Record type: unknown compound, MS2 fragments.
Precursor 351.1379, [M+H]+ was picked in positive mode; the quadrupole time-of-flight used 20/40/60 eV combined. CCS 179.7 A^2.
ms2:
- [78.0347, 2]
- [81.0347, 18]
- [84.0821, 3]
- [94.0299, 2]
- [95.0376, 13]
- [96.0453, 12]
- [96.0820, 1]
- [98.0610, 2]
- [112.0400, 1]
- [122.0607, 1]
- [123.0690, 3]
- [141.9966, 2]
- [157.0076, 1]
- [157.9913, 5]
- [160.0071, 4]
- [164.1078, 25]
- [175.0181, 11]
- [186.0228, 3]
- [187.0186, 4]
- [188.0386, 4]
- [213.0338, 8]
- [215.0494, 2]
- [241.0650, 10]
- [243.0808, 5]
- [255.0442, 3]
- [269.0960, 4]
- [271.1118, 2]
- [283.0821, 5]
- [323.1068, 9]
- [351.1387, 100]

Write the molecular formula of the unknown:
C17H22N2O4S
Annotation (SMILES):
CCOc1ccc(S(=O)(=O)N(Cc2ccco2)C2CCCC2)cn1
